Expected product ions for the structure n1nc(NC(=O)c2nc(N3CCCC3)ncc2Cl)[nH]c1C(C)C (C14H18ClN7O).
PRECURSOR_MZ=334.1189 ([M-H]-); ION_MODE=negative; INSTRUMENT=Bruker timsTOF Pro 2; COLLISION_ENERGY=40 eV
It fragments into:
[135.031,88] = C5H3N4O-, [136.038,137], [151.062,999] = C6H7N4O-
